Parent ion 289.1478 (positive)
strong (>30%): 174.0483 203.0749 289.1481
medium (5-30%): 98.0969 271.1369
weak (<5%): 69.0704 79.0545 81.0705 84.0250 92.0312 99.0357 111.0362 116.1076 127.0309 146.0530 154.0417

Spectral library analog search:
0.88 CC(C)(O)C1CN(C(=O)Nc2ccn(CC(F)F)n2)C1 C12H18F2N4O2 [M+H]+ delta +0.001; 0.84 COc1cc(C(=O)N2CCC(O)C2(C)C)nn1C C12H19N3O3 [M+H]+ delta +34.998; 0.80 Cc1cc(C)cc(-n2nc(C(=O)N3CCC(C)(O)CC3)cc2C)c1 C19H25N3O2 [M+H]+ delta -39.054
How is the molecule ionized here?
[M+H]+
Exact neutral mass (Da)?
288.1398
What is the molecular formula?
C12H18F2N4O2
2D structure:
CC(C)(O)C1CN(C(=O)Nc2cnn(CC(F)F)c2)C1
Instrument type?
Bruker timsTOF Pro 2
CE:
stepped 20/40/60 eV
CCS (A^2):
168.4
